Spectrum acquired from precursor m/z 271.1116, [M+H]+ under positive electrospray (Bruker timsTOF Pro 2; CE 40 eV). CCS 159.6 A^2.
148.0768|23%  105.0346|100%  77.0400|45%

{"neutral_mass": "270.1038", "candidate_formulas": "C12H18N2O3S (+1.9 ppm), C7H19ClN6OS (+5.1 ppm), C9H16F2N2O5 (+5.9 ppm); 27 CHNOPSFCl formulas within 10 ppm", "formula": "C12H18N2O3S", "precursor_ion": "C12H19N2O3S+", "fragments": "148.0768 C9H10NO+; 105.0346 C7H5O+; 77.0400 C6H5+", "smiles": "O=C(NCCNS(=O)(=O)C(C)C)c1ccccc1"}
